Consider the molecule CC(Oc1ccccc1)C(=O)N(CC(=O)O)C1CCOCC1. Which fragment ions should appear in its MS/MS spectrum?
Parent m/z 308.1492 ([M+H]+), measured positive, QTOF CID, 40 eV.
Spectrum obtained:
S, over 30%: 77.0399 [C6H5+],93.0710 [C7H9+],121.0658 [C8H9O+]. M, 5 to 30%: 91.0557 [C7H7+],103.0553 [C8H7+]. W, up to 5%: 67.0556 [C5H7+],85.0661 [C5H9O+],88.0403 [C3H6NO2+],133.0658 [C9H9O+],158.0799.
